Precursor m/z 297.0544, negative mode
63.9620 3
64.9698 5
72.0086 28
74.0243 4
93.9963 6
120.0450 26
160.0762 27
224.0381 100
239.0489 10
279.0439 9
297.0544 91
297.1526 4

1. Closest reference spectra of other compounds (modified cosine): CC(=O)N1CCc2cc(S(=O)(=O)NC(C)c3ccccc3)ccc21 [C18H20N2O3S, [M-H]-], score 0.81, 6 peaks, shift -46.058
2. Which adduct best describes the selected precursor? [M-H]-
3. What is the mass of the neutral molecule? 298.0623
4. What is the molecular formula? C12H14N2O5S
5. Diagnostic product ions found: 74.0243 = glycinate
6. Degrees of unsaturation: 7
7. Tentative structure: O=C(O)CNS(=O)(=O)C1CN(C(=O)c2ccccc2)C1
8. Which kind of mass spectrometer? Orbitrap ID-X
9. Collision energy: 20% (normalized)
